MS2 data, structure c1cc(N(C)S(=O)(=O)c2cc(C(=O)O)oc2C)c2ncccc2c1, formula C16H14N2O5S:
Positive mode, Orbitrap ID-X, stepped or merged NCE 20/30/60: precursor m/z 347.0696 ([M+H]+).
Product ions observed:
strong (>30%): 130.0650 157.0760 158.0838
medium (5-30%): 129.0572 347.0691
